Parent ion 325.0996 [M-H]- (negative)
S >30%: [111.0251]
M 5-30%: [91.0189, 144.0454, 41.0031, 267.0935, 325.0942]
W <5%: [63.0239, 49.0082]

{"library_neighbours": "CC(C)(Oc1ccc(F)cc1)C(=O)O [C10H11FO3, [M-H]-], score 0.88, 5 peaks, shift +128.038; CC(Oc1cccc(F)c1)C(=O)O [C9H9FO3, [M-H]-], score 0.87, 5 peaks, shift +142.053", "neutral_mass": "326.1067", "formula": "C18H15FN2O3", "smiles": "O=C(COc1ccc(F)cc1)NCc1ccnc(-c2ccco2)c1", "instrument": "Orbitrap ID-X, MSn scans merged into one pseudo-MS2", "collision_energy": "stepped or merged NCE 20/30/40/60"}
